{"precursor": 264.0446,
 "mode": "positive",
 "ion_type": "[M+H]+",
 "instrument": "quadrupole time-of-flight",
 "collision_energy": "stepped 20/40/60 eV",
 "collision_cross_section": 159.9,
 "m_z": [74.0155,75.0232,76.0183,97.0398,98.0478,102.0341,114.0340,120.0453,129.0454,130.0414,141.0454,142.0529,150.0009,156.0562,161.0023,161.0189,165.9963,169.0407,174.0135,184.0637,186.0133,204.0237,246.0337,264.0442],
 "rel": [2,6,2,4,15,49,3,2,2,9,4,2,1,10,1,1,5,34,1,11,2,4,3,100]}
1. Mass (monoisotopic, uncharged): 263.0365
2. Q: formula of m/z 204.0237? C9H6N3OS+
3. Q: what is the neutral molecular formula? C11H9N3O3S
4. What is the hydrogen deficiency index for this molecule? 9
5. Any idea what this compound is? 3-cyano-N-(5-methyl-1,2-oxazol-3-yl)benzene-1-sulfonamide
6. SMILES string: Cc1cc(NS(=O)(=O)c2cccc(C#N)c2)no1
